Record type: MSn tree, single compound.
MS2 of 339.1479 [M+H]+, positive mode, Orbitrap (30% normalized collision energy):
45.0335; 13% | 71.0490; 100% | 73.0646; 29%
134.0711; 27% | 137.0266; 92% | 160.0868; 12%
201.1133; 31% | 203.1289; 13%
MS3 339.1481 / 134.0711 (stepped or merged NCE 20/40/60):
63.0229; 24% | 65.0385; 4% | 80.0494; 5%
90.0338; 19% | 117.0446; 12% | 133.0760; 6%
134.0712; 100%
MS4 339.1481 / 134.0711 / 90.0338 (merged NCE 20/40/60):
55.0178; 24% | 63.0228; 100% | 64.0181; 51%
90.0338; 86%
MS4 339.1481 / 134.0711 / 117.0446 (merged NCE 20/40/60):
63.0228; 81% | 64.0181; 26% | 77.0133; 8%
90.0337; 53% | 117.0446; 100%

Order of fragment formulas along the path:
C15H23N4O3S+, minus C8H15NO3S gives C7H8N3+, minus CH4N2 gives C6H4N+
C15H23N4O3S+, minus C8H15NO3S gives C7H8N3+, minus H3N gives C7H5N2+
formula: C15H22N4O3S
smiles: COCCCS(=O)(=O)N1CCN(c2nccc(C)c2C#N)CC1
